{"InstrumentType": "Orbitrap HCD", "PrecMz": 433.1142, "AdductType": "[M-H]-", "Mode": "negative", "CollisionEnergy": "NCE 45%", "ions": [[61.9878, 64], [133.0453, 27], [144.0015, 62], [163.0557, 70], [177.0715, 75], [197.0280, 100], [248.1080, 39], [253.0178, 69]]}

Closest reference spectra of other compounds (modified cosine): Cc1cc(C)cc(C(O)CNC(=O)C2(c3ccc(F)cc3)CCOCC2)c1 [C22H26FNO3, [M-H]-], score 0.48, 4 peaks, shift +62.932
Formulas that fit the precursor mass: C17H33Cl2O4PS (+0.1 ppm), C22H21ClF2N2O3 (+1.4 ppm), C13H26N2O12S (+1.9 ppm); 137 CHNOPSFCl formulas within 5 ppm
What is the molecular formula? C22H21ClF2N2O3
Assigned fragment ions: 197.0280 C9H7ClFN2-; 144.0015 C6H4ClFN-; 133.0453 C9H6F-
SMILES: O=C1C(NC(=O)C2(c3ccc(F)cc3)CCOCC2)CCN1c1ccc(Cl)c(F)c1
